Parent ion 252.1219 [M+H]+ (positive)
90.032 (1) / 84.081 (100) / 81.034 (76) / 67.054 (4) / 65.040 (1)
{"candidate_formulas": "C14H18FNS (+0.9 ppm), C13H17NO4 (-4.5 ppm), C14H15F2NO (+9.8 ppm); 11 CHNOPSFCl formulas within 10 ppm", "formula": "C13H17NO4", "smiles": "O=C(O)C1CCCCN1C(=O)CCc1ccco1", "instrument": "Bruker timsTOF Pro 2", "collision_energy": "60 eV", "ccs": "153.6"}
